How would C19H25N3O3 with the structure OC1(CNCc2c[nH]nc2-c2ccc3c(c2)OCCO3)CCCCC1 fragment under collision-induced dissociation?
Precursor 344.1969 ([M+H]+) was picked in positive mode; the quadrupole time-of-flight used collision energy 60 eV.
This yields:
104.051 28
107.014 17 C6H3O2+
115.055 14
116.051 25
131.062 59 C8H7N2+
132.047 53
159.057 100 C9H7N2O+
161.062 18
187.053 15
188.072 49
198.056 25 C12H8NO2+
215.083 46 C12H11N2O2+
